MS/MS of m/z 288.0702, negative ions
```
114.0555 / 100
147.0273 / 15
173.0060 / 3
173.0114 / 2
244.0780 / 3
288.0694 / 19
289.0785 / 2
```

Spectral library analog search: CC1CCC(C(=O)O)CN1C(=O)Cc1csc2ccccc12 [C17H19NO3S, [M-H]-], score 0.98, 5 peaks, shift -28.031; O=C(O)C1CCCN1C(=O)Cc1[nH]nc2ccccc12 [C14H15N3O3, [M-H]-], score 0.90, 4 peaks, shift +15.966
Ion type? [M-H]-
Provide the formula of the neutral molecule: C15H15NO3S
Proposed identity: 1-[2-(1-benzothiophen-3-yl)acetyl]pyrrolidine-3-carboxylic acid
SMILES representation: O=C(O)C1CCN(C(=O)Cc2csc3ccccc23)C1
Instrument: Bruker timsTOF Pro 2
Which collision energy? stepped 20/40/60 eV
Collision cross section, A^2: 179.2
